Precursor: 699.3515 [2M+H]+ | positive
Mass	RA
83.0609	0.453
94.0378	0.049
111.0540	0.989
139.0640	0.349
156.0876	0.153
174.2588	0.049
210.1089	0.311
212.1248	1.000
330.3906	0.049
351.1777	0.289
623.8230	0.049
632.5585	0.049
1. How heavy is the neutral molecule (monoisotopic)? 349.1714
2. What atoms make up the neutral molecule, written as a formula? C17H21F2N5O
3. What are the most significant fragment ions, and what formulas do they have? 212.1248 C12H16F2N+; 210.1089 C12H14F2N+; 156.0876 C5H10N5O+
4. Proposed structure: CC1(Cc2ccc(F)c(F)c2)CCCN1C(=O)c1cn(CCN)nn1
5. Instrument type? Bruker timsTOF Pro 2
6. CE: 60 eV
7. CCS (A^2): 252.8
